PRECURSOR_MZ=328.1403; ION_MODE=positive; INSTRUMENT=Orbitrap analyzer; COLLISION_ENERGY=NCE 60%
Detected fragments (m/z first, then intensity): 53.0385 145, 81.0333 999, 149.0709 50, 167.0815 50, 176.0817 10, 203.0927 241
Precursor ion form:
[M+H]+
Formula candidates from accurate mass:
C16H17N5O3 (-0.4 ppm), C16H25NO2S2 (+1.1 ppm), C13H18FN5O4 (-3.8 ppm); 20 CHNOPSFCl formulas within 5 ppm
What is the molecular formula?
C16H17N5O3
Formula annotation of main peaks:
203.0927 C10H11N4O+; 81.0333 C5H5O+; 53.0385 C4H5+
Annotated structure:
O=C(Cn1ncn2nc3c(c2c1=O)CCCC3)NCc1ccco1
